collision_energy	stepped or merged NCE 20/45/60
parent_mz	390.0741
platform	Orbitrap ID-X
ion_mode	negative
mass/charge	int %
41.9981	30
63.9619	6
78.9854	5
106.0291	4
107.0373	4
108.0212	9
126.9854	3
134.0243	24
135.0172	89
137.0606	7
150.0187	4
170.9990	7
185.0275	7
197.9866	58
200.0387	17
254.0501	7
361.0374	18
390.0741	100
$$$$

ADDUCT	[M-H]-
NEUTRAL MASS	391.0814
DIAGNOSTIC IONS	41.9981 = cyanate
FORMULA	C15H16F3N3O4S
GROUPS	amide, sulfonamide, benzene ring, pyrazole, trifluoromethyl
SMILES	n1c(C(F)(F)F)ccn1C(C)C(=O)NS(=O)(=O)c1cccc(OCC)c1
